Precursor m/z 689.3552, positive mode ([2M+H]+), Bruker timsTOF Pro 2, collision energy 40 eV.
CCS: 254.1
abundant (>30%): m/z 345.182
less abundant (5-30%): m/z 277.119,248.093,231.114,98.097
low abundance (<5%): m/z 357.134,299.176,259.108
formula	C19H24N2O4
smiles	O=C(NC(Cc1ccccc1)C(=O)O)C1CC(=O)N(C2CCCC2)C1
